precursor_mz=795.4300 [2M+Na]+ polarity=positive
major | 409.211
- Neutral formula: C22H30N2O4
- MS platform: Bruker timsTOF Pro 2
- Energy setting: 40 eV
- Collision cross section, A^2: 274.7
